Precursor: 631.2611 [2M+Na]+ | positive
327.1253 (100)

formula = C15H20N4OS
precursor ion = C30H40N8NaO2S2+
fragments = 327.1253 C15H20N4NaOS+
instrument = Bruker timsTOF Pro 2
collision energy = 40 eV
ccs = 264.7
